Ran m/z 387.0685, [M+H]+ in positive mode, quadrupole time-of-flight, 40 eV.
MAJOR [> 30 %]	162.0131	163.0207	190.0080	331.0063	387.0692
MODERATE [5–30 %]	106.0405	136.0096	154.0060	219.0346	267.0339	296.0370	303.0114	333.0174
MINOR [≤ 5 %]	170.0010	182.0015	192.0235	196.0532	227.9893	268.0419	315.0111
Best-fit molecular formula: C18H15ClN4O2S
Substructures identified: amide, benzene ring, thiazole, pyrimidine, aryl chloride
Compound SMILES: CCC1CN(C(=O)c2cnc(-c3ncccn3)s2)c2cccc(Cl)c2O1
